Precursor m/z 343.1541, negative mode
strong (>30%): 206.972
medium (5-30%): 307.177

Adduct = [M+Cl]-
Formula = C15H24N4O3
Fragments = 307.177 C15H23N4O3-
Neutral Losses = ClH (hydrogen chloride) to 307.177
Rdbe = 6
Smiles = n1nc(C2CCCCN2C(=O)NCC)oc1C1CCOCC1
Instrument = Orbitrap ID-X
Collision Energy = 20% (normalized)
